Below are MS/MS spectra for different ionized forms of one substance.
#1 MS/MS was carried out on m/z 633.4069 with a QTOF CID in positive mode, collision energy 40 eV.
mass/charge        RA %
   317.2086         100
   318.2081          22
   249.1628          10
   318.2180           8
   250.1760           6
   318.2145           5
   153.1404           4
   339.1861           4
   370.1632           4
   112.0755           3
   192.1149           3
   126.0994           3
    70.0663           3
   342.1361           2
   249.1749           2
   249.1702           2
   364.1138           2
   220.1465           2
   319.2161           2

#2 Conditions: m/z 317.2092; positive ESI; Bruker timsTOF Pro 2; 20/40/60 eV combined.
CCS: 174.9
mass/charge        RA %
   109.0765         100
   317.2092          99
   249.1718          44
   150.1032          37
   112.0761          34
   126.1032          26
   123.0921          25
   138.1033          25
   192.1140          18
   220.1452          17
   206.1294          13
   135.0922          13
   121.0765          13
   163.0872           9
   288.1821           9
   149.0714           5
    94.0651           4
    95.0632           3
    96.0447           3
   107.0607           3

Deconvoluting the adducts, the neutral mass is 316.1998 from 633.4069 as [2M+H]+, 316.2019 from 317.2092 as [M+H]+.
formula: C16H24N6O
fragments: from the [M+H]+ precursor, 249.1718 C13H21N4O+; 150.1032 C8H12N3+; 126.1032 C6H12N3+; 112.0761 C6H10NO+; 109.0765 C6H9N2+
smiles: Cc1c(C2CNCC2C(=O)N(C)CCn2cccn2)cnn1C
